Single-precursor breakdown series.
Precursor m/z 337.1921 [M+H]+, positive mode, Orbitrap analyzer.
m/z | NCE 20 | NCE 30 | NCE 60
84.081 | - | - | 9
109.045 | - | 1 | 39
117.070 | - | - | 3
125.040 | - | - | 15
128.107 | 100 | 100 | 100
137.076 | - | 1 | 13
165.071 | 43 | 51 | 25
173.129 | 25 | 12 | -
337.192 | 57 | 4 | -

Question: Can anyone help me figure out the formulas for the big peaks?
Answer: 173.129 C8H17N2O2+; 165.071 C10H10FO+; 137.076 C9H10F+; 128.107 C7H14NO+; 125.040 C7H6FO+; 109.045 C7H6F+
Question: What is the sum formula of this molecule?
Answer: C18H25FN2O3
Question: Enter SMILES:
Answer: c12cc(F)ccc1C(NC(=O)C(C)(C)N1CCOCC1)CCCO2
